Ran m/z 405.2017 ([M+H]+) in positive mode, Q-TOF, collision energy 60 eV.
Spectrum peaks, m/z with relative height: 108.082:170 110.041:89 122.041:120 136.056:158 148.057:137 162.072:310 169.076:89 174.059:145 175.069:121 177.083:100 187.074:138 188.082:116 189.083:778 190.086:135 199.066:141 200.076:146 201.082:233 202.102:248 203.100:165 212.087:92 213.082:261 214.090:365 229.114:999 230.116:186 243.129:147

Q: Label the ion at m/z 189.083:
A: C11H10FN2+
Q: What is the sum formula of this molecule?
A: C20H23F3N6
Q: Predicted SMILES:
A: n1cnn(CC(F)F)c1CN1Cc2cnn(-c3ccccc3F)c2CC(C)(C)C1
